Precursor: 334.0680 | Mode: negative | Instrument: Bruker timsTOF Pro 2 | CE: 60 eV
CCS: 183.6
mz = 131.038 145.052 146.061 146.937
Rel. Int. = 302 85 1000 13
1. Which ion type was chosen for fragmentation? [M-H]-
2. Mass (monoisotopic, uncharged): 335.0747
3. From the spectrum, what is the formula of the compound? C17H18ClNO2S
4. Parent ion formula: C17H17ClNO2S-
5. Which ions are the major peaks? 146.061 C9H8NO-, 145.052 C9H7NO-, 131.038 C8H5NO-
6. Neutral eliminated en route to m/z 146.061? C8H9ClOS
7. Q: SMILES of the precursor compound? Clc1cccc(CC(=O)Nc2cccc(CS(C)=O)c2C)c1
